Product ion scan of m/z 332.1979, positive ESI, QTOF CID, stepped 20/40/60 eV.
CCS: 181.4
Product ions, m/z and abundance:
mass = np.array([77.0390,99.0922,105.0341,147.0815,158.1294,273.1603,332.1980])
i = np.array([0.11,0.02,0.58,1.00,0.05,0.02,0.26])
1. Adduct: [M+H]+
2. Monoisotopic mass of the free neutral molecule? 331.1896
3. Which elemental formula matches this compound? C18H25N3O3
4. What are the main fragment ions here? 158.1294 C7H16N3O+, 147.0815 C10H11O+, 105.0341 C7H5O+, 77.0390 C6H5+
5. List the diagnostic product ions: 77.0390 = phenyl
6. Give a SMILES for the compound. CNC(=O)CN1CCN(C(=O)C2(c3ccccc3)CCCO2)CC1
7. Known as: N-methyl-2-[4-(2-phenyloxolane-2-carbonyl)piperazin-1-yl]acetamide
